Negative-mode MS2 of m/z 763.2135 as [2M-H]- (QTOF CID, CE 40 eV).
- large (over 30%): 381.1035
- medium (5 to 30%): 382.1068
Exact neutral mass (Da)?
382.1100
Formula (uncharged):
C19H18N4O3S
